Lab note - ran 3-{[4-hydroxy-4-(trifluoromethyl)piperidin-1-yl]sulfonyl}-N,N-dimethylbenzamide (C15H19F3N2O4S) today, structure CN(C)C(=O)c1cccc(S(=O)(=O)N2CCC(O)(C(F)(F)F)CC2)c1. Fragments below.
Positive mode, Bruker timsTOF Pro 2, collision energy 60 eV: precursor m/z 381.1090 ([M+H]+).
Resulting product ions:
72.0446 53
74.0149 10
75.0230 75
77.0386 37
79.0540 20
80.0493 9
82.0650 13
91.0544 36
100.0755 11
103.0179 93
104.0255 59
105.0333 55
105.0571 7
120.0810 50
130.0464 11
132.0613 9
148.0761 47
149.0836 77
150.0532 100
168.0632 50
Ion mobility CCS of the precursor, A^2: 184.9
